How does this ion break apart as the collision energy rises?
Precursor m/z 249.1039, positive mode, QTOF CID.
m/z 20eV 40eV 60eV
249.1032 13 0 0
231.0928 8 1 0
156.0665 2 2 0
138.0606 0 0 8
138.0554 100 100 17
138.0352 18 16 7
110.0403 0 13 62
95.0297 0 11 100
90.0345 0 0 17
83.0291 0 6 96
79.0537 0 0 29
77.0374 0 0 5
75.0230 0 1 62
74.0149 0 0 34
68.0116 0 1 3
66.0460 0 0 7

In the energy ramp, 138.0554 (C7H8NO2+) starts as the base peak and 95.0297 (C6H4F+) ends as it.
Precursor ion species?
[M+H]+
Write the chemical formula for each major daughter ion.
138.0554 C7H8NO2+; 138.0352 C7H5FNO+; 110.0403 C6H5FN+; 95.0297 C6H4F+; 79.0537 C6H7+; 75.0230 C6H3+; 74.0149 C6H2+
Neutral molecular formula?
C13H13FN2O2
Connectivity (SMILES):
c1(C(C)C)cc(C(=O)Nc2cccc(F)c2)no1
